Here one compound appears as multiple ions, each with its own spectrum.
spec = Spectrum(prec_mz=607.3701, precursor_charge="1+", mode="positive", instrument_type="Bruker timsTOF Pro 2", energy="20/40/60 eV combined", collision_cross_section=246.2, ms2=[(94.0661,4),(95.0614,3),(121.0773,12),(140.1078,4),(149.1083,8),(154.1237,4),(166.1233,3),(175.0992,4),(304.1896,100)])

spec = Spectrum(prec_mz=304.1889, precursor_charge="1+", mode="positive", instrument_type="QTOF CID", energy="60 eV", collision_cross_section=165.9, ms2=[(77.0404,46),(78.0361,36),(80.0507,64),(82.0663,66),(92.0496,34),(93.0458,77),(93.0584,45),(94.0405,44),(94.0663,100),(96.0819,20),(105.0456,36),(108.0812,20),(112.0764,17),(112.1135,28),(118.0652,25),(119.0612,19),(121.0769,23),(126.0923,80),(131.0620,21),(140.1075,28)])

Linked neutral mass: 303.1814 from 607.3701 as [2M+H]+; 303.1816 from 304.1889 as [M+H]+
{"formula": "C14H21N7O", "fragments": "from the [M+H]+ precursor, 126.0923 C7H12NO+; 94.0663 C6H8N+; 82.0663 C5H8N+; 80.0507 C5H6N+; 77.0404 C6H5+", "smiles": "CC1CN(C2CCN(c3ccc4nnnn4n3)CC2)CCO1"}
